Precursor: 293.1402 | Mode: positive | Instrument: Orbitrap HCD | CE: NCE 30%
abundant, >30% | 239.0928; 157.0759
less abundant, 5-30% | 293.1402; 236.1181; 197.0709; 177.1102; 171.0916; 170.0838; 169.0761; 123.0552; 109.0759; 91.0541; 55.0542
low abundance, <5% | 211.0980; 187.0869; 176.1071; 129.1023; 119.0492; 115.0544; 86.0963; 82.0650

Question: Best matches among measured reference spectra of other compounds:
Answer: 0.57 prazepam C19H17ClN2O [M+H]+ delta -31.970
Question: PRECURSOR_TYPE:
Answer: [M+H-H2O]+
Question: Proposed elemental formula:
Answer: C17H18N4O2
Question: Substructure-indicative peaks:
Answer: 91.0541 = benzyl/tropylium
Question: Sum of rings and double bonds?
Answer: 11
Question: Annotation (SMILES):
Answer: OC(c1ccccc1)c1cnn(Cc2nc(CC3CC3)no2)c1
